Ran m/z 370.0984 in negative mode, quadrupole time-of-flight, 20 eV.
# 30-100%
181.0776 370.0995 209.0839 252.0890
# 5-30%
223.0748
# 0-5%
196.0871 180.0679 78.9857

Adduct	[M-H]-
Candidate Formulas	C17H17N5O3S (+1.3 ppm), C11H17ClF3N7O2 (-7.4 ppm), C20H19FNO3P (-8.0 ppm); 112 CHNOPSFCl formulas within 10 ppm
Formula	C17H17N5O3S
Smiles	c1cc(-n2nnc(C(=O)NC3CCS(=O)(=O)C3)c2C)c2cccnc2c1
